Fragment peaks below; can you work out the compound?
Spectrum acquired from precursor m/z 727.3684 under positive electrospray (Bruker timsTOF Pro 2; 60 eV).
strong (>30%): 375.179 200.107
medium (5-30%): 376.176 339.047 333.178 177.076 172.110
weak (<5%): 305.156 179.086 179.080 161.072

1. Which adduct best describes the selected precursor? [2M+Na]+
2. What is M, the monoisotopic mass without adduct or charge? 352.1899
3. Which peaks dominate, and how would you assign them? 375.179 C20H24N4NaO2+; 200.107 C13H14NO+
4. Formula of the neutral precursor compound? C20H24N4O2
5. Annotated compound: 1-(2-methylpropyl)-4-[2-(1,2,4-oxadiazol-3-yl)piperidine-1-carbonyl]-1H-indole
6. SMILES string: CC(C)Cn1ccc2c(C(=O)N3CCCCC3c3ncon3)cccc21
